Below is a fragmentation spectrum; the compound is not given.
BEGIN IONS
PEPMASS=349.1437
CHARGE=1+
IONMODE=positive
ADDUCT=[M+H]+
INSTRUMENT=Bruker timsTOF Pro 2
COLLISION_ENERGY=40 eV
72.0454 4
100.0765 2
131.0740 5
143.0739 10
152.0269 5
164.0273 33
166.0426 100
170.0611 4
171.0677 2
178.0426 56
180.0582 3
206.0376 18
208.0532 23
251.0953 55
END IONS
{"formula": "C17H21ClN4O2", "rdbe": "9", "smiles": "n1nc(CN2CC(CC(=O)N(C)C)c3cc(Cl)ccc32)oc1CC", "name": "2-{5-chloro-1-[(5-ethyl-1,3,4-oxadiazol-2-yl)methyl]-2,3-dihydro-1H-indol-3-yl}-N,N-dimethylacetamide"}
